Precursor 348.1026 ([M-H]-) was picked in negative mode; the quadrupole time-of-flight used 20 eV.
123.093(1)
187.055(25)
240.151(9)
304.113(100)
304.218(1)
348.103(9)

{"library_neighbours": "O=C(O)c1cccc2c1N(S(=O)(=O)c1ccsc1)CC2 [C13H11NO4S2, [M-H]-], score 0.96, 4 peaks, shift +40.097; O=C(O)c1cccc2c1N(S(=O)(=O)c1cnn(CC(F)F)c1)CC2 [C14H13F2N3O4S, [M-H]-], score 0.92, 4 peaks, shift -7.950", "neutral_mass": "349.1096", "formula": "C16H19N3O4S", "precursor_ion": "C16H18N3O4S-", "smiles": "CC(C)Cn1cnc(S(=O)(=O)N2CCc3cccc(C(=O)O)c32)c1", "name": "1-{[1-(2-methylpropyl)-1H-imidazol-4-yl]sulfonyl}-2,3-dihydro-1H-indole-7-carboxylic acid"}
